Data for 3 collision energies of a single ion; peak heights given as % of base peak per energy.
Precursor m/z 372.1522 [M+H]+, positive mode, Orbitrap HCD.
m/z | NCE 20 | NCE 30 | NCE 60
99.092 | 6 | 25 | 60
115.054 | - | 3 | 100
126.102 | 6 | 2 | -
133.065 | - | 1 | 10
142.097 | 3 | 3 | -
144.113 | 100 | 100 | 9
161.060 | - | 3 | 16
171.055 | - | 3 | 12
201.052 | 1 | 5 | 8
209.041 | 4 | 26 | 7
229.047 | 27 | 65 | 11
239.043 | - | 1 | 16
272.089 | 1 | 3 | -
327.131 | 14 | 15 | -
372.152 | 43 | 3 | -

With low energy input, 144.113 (C6H14N3O+) is the prominent product ion; with high energy input, 115.054 (C9H7+) is.
Which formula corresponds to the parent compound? C17H20F3N3O3
Any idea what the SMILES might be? NC(=O)CN1CCN(C(=O)C2CC2c2ccc(OC(F)(F)F)cc2)CC1
